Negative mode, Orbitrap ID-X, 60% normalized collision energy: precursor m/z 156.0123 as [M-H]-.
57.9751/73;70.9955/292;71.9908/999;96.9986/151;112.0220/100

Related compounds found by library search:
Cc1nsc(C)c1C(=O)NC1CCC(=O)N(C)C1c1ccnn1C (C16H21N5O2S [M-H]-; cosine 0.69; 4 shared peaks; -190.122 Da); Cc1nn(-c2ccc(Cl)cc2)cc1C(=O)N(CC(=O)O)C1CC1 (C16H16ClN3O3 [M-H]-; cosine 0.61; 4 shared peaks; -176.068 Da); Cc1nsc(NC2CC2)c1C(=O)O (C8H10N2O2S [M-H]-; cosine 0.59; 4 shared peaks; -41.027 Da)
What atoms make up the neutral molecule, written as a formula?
C6H7NO2S
Formula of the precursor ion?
C6H6NO2S-
Compound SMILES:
Cc1nsc(C)c1C(=O)O
